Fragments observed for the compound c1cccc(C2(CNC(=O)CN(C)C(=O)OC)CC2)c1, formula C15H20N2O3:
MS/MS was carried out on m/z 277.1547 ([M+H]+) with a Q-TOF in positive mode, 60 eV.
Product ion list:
77.0395 29
91.0552 100
102.0554 9
103.0548 50
115.0552 15
115.0635 3
116.0617 12
127.0554 5
128.0621 10
132.0907 3
